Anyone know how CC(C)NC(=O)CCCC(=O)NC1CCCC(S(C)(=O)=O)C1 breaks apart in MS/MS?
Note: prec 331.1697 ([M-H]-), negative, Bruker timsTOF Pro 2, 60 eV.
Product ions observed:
63.9619 100 O2S-
78.9860 84 CH3O2S-
78.9906 22
Collision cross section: 183.1
